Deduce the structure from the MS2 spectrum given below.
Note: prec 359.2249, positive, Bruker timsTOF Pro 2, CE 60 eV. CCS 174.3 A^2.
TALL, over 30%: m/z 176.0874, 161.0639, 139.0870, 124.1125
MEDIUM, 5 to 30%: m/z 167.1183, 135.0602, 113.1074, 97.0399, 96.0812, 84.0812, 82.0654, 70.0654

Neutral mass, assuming [M+H]+: 359.2249 - 1.0073 = 358.2176 Da.
Of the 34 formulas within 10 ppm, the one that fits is C20H27FN4O (+2.0 ppm, RDBE 9).
Peak-by-peak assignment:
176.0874 C11H11FN+, loss of C9H17N3O
161.0639 C10H8FN+, loss of C10H20N3O
139.0870 C7H11N2O+, loss of C13H17FN2
124.1125 C8H14N+, loss of C12H14FN3O
113.1074 C6H13N2+, loss of C14H15FN2O
84.0812 C5H10N+, loss of C15H18FN3O
70.0654 C4H8N+, loss of C16H20FN3O; pyrrolinium (proline/pyrrolidine immonium)
Answer: C20H27FN4O, Cn1cc(CCNC(=O)N2CCC(N3CCCC3)C2)c2ccc(F)cc21
Stereo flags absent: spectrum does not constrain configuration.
